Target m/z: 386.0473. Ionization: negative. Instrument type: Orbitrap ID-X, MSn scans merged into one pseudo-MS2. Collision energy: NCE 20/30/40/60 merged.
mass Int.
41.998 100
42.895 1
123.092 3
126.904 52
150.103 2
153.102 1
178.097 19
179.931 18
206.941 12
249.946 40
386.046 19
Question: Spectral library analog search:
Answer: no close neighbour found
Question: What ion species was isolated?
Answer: [M-H]-
Question: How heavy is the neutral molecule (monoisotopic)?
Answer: 387.0556
Question: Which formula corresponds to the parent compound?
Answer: C13H18IN5O
Question: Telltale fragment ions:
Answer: 126.904 = iodide; 41.998 = cyanate
Question: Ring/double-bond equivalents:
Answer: 7
Question: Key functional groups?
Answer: amide, pyrazole
Question: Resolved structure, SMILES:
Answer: Cn1ncc(I)c1C(=O)NCc1cc(C(C)(C)C)n[nH]1
